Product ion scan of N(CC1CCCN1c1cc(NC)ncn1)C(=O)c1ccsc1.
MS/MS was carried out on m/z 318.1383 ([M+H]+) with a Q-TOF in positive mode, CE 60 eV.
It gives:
- 81.0452|17
- 82.9956|15
- 84.0813|2
- 108.0559|3
- 109.0637|8
- 110.9903|100
- 123.0792|2
- 135.0668|5
- 137.0827|12
- 149.0825|9
- 149.0953|2
- 150.0905|3
- 163.0980|12
- 164.1188|2
- 191.1296|12
CCS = 176.3
